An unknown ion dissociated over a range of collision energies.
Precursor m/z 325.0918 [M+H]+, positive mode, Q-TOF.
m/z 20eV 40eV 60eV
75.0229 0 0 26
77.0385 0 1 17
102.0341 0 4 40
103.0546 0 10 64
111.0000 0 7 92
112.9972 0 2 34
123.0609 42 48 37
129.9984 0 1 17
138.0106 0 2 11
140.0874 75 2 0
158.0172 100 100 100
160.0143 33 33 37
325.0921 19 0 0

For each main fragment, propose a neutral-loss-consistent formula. 158.0172 C7H6ClFN+, 140.0874 C8H11FN+, 138.0106 C7H5ClN+, 129.9984 C6H4ClF+, 123.0609 C8H8F+, 111.0000 C6H4Cl+, 103.0546 C8H7+, 102.0341 C7H4N+
Candidate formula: C16H15ClF2N2O
Identify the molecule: 2-[(4-chloro-2-fluorophenyl)amino]-N-[2-(4-fluorophenyl)ethyl]acetamide
Deduced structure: O=C(CNc1ccc(Cl)cc1F)NCCc1ccc(F)cc1
